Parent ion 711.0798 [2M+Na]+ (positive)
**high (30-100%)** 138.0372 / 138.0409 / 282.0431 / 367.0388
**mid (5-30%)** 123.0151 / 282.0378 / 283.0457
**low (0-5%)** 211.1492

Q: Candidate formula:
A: C14H14F2N2O2S2
Q: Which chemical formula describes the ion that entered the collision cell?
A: C28H28F4N4NaO4S4+
Q: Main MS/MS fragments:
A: 138.0372 C7H8NS+
Q: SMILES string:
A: O=S(=O)(Cc1c(F)cccc1F)NC(c1nccs1)C1CC1
Q: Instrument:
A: Bruker timsTOF Pro 2
Q: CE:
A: 60 eV
Q: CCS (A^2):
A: 239.1
